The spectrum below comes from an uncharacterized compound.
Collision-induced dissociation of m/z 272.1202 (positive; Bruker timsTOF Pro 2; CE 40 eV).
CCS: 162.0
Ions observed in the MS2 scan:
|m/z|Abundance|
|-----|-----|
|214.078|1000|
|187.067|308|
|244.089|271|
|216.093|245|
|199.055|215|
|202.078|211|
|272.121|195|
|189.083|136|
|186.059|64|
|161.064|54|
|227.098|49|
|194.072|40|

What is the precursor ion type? [M+H]+
Can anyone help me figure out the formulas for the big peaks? 244.089 C13H11FN3O+, 214.078 C12H9FN3+, 187.067 C11H8FN2+
Give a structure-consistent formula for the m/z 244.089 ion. C13H11FN3O+
What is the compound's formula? C15H14FN3O
How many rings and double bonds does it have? 10
Propose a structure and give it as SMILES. Cc1cc(F)cc2c(N3CCC(O)C3)c(C#N)cnc12
Q: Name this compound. 6-fluoro-4-[(3R)-3-hydroxypyrrolidin-1-yl]-8-methylquinoline-3-carbonitrile
